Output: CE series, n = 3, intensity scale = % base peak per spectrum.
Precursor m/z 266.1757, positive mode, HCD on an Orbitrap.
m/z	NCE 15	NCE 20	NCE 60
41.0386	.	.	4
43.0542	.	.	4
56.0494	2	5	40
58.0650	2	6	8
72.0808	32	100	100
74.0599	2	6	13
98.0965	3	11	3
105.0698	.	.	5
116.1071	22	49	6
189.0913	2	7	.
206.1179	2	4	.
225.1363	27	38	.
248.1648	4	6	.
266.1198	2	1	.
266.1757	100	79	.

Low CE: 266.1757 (C15H24NO3+) most intense. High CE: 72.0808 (C4H10N+) most intense.
- Which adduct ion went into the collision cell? [M+H]+
- What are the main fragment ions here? 225.1363 C12H19NO3+, 116.1071 C6H14NO+, 98.0965 C6H12N+, 74.0599 C3H8NO+, 72.0808 C4H10N+, 56.0494 C3H6N+
- Which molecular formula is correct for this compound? C15H23NO3
- SMILES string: C=CCOc1ccccc1OCC(O)CNC(C)C
- Chemical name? oxprenolol
